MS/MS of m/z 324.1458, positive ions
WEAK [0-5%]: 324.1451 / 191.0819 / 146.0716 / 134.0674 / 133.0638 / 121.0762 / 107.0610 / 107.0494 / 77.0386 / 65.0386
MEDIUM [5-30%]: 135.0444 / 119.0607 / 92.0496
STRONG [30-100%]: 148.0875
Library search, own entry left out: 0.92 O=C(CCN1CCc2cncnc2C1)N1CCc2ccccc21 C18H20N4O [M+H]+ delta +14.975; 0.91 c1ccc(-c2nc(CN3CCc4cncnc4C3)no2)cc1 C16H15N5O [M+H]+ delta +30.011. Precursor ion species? [M+H]+. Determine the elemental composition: C17H17N5O2. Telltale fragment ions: 77.0386 = phenyl. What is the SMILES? COc1ccc(-c2nc(CN3CCc4cncnc4C3)no2)cc1. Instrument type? Bruker timsTOF Pro 2. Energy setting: 20/40/60 eV combined. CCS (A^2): 181.6.
